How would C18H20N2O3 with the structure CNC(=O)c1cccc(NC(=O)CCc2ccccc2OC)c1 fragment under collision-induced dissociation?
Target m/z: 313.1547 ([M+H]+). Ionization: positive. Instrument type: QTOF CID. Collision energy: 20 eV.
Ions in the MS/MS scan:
# +++, > 30 %
151.0873 [C8H11N2O+],121.0655 [C8H9O+]
# ++, 5–30 %
282.1133 [C17H16NO3+],135.0813 [C9H11O+]
# +, ≤ 5 %
313.1550 [C18H21N2O3+],94.0660 [C6H8N+],163.0761 [C10H11O2+]
Ion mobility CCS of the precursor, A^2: 178.9
